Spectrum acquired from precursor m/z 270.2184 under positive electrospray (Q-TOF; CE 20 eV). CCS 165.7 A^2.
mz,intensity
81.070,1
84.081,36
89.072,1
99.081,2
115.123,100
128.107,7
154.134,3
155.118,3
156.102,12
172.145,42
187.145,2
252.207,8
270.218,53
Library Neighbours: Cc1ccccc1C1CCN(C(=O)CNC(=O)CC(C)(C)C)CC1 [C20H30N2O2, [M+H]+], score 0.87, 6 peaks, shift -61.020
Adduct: [M+H]+
Formula: C14H27N3O2
Smiles: CNC1CCN(C(=O)CNC(=O)CCC(C)C)CC1
